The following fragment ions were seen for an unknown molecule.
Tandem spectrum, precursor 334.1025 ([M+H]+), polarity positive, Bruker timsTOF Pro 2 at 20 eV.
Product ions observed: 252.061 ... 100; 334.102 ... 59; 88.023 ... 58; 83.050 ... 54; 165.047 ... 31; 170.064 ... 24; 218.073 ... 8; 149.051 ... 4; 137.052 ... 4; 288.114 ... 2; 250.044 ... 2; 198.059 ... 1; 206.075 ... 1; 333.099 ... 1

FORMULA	C16H16FN3O2S
SMILES	O=C(C1CCC1)N1CSCC1c1nc(-c2ccccc2F)no1
